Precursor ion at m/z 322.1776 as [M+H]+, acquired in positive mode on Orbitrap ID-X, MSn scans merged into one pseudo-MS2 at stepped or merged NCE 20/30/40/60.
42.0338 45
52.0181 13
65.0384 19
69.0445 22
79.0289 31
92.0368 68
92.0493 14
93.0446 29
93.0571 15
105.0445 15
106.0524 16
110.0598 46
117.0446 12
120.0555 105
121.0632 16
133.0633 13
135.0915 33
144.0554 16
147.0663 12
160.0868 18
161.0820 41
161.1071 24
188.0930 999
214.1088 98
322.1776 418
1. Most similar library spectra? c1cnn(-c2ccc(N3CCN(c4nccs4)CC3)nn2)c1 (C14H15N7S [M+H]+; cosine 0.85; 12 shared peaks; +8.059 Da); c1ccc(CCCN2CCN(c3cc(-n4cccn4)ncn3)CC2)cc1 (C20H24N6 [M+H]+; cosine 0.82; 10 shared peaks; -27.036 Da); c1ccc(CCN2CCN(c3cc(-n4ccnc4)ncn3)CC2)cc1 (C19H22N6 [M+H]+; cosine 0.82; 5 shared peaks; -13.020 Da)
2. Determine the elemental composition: C17H19N7
3. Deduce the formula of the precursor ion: C17H20N7+
4. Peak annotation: 214.1088 C11H12N5+, 188.0930 C9H10N5+, 161.0820 C8H9N4+, 135.0915 C8H11N2+, 120.0555 C6H6N3+, 92.0368 C5H4N2+, 79.0289 C4H3N2+, 42.0338 C2H4N+
5. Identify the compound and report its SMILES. c1ccc(CN2CCN(c3ccc(-n4cccn4)nn3)CC2)nc1
6. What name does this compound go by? 3-(1H-pyrazol-1-yl)-6-{4-[(pyridin-2-yl)methyl]piperazin-1-yl}pyridazine
